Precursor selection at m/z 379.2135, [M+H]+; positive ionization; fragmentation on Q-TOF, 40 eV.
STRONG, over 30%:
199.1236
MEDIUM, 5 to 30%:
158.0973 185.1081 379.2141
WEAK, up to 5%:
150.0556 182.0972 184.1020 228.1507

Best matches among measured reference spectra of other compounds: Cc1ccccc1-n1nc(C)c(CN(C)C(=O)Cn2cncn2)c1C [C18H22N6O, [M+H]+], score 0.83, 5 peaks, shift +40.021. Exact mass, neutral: 378.2056. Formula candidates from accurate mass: C22H26N4O2 (+1.7 ppm), C11H26N10O5 (-6.7 ppm), C19H36ClO3P (-7.5 ppm), C22H31FO2S (+8.8 ppm); 52 CHNOPSFCl formulas within 10 ppm. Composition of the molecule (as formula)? C22H26N4O2. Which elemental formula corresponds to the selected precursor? C22H27N4O2+. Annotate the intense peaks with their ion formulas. 199.1236 C13H15N2+, 185.1081 C12H13N2+, 184.1020 C12H12N2+, 150.0556 C8H8NO2+. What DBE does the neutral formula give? 12. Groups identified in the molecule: amide; benzene ring; pyrazole. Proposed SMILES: Cc1ccccc1-n1nc(C)c(CN(C)C(=O)c2onc3c2CCCC3)c1C.
